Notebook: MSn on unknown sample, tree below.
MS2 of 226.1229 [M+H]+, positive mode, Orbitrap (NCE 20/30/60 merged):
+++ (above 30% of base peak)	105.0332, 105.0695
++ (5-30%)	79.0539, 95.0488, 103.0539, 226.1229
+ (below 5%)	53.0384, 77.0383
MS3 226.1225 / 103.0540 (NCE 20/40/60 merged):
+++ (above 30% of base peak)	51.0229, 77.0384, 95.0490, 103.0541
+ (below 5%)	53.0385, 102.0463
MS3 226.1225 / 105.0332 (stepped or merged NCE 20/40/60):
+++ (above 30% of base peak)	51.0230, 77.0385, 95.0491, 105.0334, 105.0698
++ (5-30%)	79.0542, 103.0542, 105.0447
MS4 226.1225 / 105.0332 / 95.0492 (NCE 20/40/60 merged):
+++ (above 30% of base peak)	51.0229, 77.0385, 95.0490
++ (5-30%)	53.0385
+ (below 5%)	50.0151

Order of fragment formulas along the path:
C15H16NO+, minus C7H9NO gives C8H7+
C15H16NO+, minus C8H11N gives C7H5O+
formula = C15H15NO
smiles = O=C(NCCc1ccccc1)c1ccccc1
name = N-phenethylbenzamide
